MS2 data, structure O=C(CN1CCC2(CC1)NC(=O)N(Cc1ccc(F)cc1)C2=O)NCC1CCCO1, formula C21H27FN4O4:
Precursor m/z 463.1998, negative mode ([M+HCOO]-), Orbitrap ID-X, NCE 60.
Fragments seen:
41.9980[100],44.9977[15],58.0292[20],81.0451[5],139.0868[17],142.0865[18],157.0973[25],169.0972[9],183.1129[7],219.0563[6],223.1442[51],229.0771[22],231.0927[46],232.0641[6],233.0722[6],260.0829[32],288.1144[81],290.1301[19],374.1875[21],417.1935[32]
